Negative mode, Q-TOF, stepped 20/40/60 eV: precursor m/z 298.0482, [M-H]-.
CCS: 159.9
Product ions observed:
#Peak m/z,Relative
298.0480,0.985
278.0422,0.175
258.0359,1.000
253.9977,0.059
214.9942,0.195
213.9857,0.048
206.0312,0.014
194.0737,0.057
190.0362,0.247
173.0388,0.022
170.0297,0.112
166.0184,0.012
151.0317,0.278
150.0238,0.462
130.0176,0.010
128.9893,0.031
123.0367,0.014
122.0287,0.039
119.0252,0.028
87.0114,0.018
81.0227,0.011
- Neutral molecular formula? C9H12F3N3O3S
- Candidate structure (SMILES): c1[nH]c(C(=O)NCC(F)(F)F)cc1S(=O)(=O)N(C)C
